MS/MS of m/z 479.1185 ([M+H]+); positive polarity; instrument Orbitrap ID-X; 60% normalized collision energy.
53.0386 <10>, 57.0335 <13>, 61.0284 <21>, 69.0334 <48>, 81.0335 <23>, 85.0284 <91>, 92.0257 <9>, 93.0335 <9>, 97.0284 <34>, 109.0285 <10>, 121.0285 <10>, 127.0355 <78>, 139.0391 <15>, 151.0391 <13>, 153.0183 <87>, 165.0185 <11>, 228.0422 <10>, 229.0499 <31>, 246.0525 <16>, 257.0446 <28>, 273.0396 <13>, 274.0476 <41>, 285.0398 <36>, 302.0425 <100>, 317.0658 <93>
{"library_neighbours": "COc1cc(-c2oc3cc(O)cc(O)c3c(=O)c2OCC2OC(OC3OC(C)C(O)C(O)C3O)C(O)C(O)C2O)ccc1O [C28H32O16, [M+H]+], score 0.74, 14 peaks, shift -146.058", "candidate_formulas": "C22H22O12 (+0.2 ppm), C12H28ClN8O4PS2 (+2.3 ppm), C16H29ClF5O4PS (-4.3 ppm), C15H18F3N8O5P (+4.7 ppm); 222 CHNOPSFCl formulas within 5 ppm", "formula": "C22H22O12", "fragments": "317.0658 C16H13O7+, 302.0425 C15H10O7+, 85.0284 C4H5O2+", "diagnostic_ions": "153.0183 = flavonoid A-ring RDA ion (1,3A+)", "np_class": "Shikimates and Phenylpropanoids > Flavonoids", "name": "isorhamnetin-3-O-glucoside", "smiles": "COc1cc(-c2oc3cc(O)cc(O)c3c(=O)c2OC2OC(CO)C(O)C(O)C2O)ccc1O", "reported_from": "Ginkgo biloba, Brassica rapa and others"}
